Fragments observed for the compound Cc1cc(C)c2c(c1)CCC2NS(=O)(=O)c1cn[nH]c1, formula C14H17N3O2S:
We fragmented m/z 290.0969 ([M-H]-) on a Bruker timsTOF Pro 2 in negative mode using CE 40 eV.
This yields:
BIG PEAKS [>30%]	129.984
MID-SIZE PEAKS [5-30%]	67.030 82.017 81.033 66.023 144.994 290.098 146.003 77.965
SMALL PEAKS [<5%]	118.991
Ion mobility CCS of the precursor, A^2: 169.3
